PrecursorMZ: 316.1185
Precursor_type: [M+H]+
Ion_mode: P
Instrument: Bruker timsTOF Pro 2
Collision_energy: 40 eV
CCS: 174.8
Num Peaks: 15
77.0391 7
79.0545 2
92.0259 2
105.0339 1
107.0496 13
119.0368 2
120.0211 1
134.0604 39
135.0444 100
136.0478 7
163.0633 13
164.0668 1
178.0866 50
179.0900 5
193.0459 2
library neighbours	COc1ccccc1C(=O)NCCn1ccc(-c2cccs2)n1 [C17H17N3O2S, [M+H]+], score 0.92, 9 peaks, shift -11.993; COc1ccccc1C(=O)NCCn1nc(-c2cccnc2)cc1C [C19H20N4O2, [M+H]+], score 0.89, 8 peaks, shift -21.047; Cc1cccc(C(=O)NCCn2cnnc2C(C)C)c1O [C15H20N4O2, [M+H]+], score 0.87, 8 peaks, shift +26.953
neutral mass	315.1107
formula	C17H17NO5
fragments	178.0866 C10H12NO2+; 163.0633 C9H9NO2+; 135.0444 C8H7O2+; 134.0604 C8H8NO+; 107.0496 C7H7O+; 77.0391 C6H5+
groups	amide, methoxy, benzene ring
smiles	COc1ccccc1C(=O)NCCOc1ccc2c(c1)OCO2
name	N-[2-(1,3-dioxaindan-5-yloxy)ethyl]-2-methoxybenzamide
